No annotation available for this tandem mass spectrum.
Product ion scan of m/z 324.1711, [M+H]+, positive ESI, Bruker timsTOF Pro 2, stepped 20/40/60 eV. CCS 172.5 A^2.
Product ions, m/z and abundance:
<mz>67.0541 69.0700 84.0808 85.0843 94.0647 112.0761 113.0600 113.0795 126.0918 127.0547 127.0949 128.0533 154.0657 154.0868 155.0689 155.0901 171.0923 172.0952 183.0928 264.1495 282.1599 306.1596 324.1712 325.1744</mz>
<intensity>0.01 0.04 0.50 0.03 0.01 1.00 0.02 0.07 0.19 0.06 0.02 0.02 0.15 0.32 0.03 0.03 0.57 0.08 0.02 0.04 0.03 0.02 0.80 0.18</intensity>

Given [M+H]+, one obtains M = 324.1711 - 1.0073 = 323.1638 Da.
Formula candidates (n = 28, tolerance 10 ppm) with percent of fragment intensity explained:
C10H23FN7O2P +1.0 ppm, 83%
C19H21N3O2 +1.4 ppm, 83%
C9H19F2N9O2 +2.6 ppm, 85%
Coverage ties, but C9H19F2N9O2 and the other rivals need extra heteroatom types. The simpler C19H21N3O2 is right (+1.4 ppm; RDBE 11).
Reading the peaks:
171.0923 C11H11N2+, loss of C8H11NO2
154.0868 C8H12NO2+, loss of C11H10N2
126.0918 C7H12NO+, loss of C12H10N2O
112.0761 C6H10NO+, loss of C13H12N2O
84.0808 C5H10N+, loss of C14H12N2O2; tetrahydropyridinium (piperidine type)
All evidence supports C19H21N3O2 with the connectivity CC(=O)N1CCCC(C(=O)Nc2ncccc2-c2ccccc2)C1.
